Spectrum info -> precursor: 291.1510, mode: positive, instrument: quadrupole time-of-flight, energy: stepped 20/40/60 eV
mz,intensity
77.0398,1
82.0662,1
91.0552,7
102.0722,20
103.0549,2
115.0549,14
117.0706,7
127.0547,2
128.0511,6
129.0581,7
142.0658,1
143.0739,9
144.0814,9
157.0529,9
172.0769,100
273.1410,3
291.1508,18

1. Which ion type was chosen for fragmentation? [M+H]+
2. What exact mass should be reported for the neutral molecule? 290.1431
3. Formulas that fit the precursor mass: C13H20F2N2O3 (-1.6 ppm), C16H19FN2O2 (+2.3 ppm), C13H23ClF4 (+4.4 ppm), C10H21F3N2O4 (-5.6 ppm); 19 CHNOPSFCl formulas within 10 ppm
4. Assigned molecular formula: C16H19FN2O2
5. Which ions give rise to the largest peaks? 129.0581 C6H8FNO+; 115.0549 C6H8FO+; 102.0722 C5H9FN+
6. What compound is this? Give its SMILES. CC(C)(C#N)c1ccc(C(=O)N2CC(F)CC2CO)cc1
